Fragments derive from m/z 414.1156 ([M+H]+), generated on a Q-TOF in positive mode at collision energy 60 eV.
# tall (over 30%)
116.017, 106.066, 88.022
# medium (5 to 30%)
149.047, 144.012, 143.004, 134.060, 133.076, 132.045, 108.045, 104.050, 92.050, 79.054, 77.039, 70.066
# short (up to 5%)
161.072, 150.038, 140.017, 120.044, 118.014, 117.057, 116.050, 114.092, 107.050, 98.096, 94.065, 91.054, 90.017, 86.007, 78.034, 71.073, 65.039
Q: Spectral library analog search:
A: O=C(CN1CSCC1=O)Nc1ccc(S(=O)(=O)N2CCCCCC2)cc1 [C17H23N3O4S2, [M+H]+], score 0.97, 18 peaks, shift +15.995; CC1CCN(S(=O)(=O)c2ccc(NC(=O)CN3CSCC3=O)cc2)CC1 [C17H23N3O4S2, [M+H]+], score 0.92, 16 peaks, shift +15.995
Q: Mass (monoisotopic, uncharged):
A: 413.1079
Q: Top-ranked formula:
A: C17H23N3O5S2
Q: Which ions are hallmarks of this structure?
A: 77.039 = phenyl
Q: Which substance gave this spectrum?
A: N-{4-[(2,6-dimethylmorpholin-4-yl)sulfonyl]phenyl}-2-(4-oxo-1,3-thiazolidin-3-yl)acetamide
Q: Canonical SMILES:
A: CC1CN(S(=O)(=O)c2ccc(NC(=O)CN3CSCC3=O)cc2)CC(C)O1
